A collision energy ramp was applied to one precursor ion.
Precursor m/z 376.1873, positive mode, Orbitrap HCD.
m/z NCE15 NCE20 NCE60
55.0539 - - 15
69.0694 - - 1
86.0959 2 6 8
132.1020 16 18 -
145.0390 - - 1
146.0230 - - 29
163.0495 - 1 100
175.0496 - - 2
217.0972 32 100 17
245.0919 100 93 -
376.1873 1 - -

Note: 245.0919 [C13H13N2O3+] is the top peak at low CE, replaced by 163.0495 [C8H7N2O2+] once the energy is high.
Which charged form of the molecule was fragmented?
[M+H]+
Fragment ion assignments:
245.0919 C13H13N2O3+; 217.0972 C12H13N2O2+; 163.0495 C8H7N2O2+; 146.0230 C8H4NO2+; 132.1020 C6H14NO2+; 55.0539 C4H7+
Candidate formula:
C19H25N3O5
Which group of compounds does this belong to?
Carboxylic acids and derivatives
Output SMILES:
CCC(C)C(NC(=O)C(C(C)C)n1c(=O)[nH]c2ccccc2c1=O)C(=O)O
Can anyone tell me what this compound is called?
EiM07-17671
